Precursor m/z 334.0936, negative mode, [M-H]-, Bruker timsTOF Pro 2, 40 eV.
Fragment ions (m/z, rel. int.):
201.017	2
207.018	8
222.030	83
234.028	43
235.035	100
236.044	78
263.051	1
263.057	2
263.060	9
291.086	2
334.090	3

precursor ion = C15H11F3N5O-
formula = C15H12F3N5O
groups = amide, secondary amine, aniline nitrogen, nitrile, benzene ring, pyridine, piperazine
smiles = c1(F)cc2c(N3CCNC(C(N)=O)C3)c(C#N)cnc2c(F)c1F
